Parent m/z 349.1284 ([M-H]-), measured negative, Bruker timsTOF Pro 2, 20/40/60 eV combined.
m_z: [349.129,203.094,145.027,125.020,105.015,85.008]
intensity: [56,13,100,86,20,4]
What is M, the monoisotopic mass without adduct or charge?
350.1354
Main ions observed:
203.094 C10H11N4O-; 145.027 C7H4F3-; 125.020 C7H3F2-; 105.015 C7H2F-
Neutral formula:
C17H17F3N4O
What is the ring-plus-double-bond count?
10
Inferred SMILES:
O=C(NCC1CCCN1c1cccnn1)c1cccc(C(F)F)c1F
